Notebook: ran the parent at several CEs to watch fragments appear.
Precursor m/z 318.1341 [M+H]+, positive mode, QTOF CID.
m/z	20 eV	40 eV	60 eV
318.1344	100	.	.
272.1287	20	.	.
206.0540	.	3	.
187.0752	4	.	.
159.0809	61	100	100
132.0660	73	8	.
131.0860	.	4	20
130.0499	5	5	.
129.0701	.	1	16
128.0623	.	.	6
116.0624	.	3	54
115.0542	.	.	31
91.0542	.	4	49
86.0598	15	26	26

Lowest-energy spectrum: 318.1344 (C17H20NO5+) on top. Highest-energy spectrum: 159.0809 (C11H11O+) on top.
Question: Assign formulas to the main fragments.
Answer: 272.1287 C16H18NO3+, 159.0809 C11H11O+, 132.0660 C5H10NO3+, 131.0860 C10H11+, 129.0701 C10H9+, 116.0624 C9H8+, 115.0542 C9H7+, 86.0598 C4H8NO+
Question: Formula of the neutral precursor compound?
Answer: C17H19NO5
Question: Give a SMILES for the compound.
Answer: C1(C(=O)O)CN(C(=O)Cc2coc3cc(C)c(C)cc23)CCO1
